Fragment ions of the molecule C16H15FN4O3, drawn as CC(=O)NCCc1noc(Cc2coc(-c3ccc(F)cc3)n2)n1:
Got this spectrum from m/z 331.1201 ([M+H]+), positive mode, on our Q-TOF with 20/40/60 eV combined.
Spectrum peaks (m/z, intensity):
69.0449/3 [C3H5N2+]  83.0128/6  86.0714/59 [C3H8N3+]  95.0292/5 [C6H4F+]  101.0388/9  112.0509/6 [C4H6N3O+]  121.0452/55  123.0244/22  128.0823/43 [C5H10N3O+]  148.0563/9 [C9H7FN+]  154.0614/7 [C6H8N3O2+]  176.0509/6 [C10H7FNO+]  178.0667/4 [C10H9FNO+]  204.0463/100  221.0731/4  272.0840/2 [C14H11FN3O2+]  289.1100/65 [C14H14FN4O2+]  313.1097/3 [C16H14FN4O2+]  331.1205/30 [C16H16FN4O3+]
Collision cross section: 169.2
